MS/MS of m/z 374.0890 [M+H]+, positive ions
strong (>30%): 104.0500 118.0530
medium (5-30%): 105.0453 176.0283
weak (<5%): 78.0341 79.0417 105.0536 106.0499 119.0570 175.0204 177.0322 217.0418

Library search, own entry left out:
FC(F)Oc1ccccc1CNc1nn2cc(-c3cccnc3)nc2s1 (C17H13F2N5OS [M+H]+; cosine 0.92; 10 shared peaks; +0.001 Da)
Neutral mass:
373.0809
Formula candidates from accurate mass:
C17H13F2N5OS (+2.2 ppm), C14H12ClN9O2 (+4.0 ppm), C22H13ClFN3 (+9.4 ppm); 138 CHNOPSFCl formulas within 10 ppm
Based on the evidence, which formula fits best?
C17H13F2N5OS
State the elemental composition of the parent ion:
C17H14F2N5OS+
Candidate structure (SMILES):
FC(F)Oc1cccc(CNc2nn3cc(-c4cccnc4)nc3s2)c1
MS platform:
Bruker timsTOF Pro 2
CE:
60 eV
CCS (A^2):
194.1
